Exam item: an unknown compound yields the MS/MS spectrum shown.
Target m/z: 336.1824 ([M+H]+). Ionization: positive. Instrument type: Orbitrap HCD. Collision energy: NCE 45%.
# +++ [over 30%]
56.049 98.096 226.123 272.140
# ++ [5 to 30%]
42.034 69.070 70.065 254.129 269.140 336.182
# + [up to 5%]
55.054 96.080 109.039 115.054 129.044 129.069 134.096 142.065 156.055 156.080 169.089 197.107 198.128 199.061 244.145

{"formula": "C19H21N5O", "groups": "aniline nitrogen, benzene ring, piperidine", "name": "1-(3-CYCLOPROPYL-1,2,4-OXADIAZOL-5-YL)-4-(4-METHYLPIPERIDIN-1-YL)PHTHALAZINE", "smiles": "CC1CCN(c2nnc(-c3nc(C4CC4)no3)c3ccccc23)CC1"}
